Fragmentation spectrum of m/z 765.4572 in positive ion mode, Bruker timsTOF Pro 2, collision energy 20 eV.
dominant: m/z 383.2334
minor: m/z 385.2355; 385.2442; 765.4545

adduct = [2M+H]+
neutral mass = 382.2256
formula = C23H30N2O3
rdbe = 10
